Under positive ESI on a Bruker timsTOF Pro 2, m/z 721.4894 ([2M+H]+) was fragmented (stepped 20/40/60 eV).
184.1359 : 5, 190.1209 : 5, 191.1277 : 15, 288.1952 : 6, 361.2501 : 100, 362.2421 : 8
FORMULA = C21H32N2O3
PRECURSOR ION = C42H65N4O6+
FRAGMENTS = 361.2501 C21H33N2O3+, 288.1952 C18H26NO2+, 190.1209 C12H16NO+
SMILES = CCC1CC(C(=O)N(C)CC2OCCN(C)C2c2ccccc2)CCO1
NAME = 2-ethyl-N-methyl-N-{[(2S,3S)-4-methyl-3-phenylmorpholin-2-yl]methyl}oxane-4-carboxamide
